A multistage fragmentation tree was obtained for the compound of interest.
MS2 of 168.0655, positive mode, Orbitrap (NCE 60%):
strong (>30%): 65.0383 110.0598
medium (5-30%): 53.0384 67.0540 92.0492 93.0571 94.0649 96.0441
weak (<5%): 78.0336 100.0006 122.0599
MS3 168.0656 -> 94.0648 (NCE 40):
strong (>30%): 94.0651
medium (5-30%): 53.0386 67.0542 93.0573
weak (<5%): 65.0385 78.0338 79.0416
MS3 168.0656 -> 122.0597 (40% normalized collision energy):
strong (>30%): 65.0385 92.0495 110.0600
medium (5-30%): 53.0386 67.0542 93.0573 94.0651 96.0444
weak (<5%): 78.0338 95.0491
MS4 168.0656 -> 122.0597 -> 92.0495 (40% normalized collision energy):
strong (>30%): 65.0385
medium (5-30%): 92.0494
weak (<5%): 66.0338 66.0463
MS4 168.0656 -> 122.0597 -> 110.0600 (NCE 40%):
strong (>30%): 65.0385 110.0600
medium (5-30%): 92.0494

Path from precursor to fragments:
C8H10NO3+ -(C2H2O3)-> C6H8N+
C8H10NO3+ -(CH2O2)-> C7H8NO+ -(CH2O)-> C6H6N+
C8H10NO3+ -(CH2O2)-> C7H8NO+ -(C)-> C6H8NO+
Ionization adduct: [M+H]+. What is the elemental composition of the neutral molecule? C8H9NO3. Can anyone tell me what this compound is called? 2-(3-methyl-2-oxo-1,2-dihydropyridin-1-yl)acetic acid. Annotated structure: Cc1cccn(CC(=O)O)c1=O.
